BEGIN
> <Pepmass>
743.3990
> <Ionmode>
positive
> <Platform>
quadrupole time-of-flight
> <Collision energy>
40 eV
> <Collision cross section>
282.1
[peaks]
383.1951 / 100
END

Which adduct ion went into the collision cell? [2M+Na]+
Which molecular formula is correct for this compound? C20H28N2O4
